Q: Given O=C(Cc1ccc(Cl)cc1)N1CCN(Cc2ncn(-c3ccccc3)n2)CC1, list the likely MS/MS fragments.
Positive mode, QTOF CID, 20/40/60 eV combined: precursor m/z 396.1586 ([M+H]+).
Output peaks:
HIGH: 244.1566 396.1594 [C21H23ClN5O+]
MID: 99.0925 [C5H11N2+] 103.0551 [C8H7+] 125.0161 [C7H6Cl+] 158.0720 [C9H8N3+] 196.0532 [C10H11ClNO+] 201.1142 [C11H13N4+] 222.0692 [C12H13ClNO+] 251.0956 [C13H16ClN2O+]
LOW: 131.0612 353.1173 [C19H18ClN4O+]
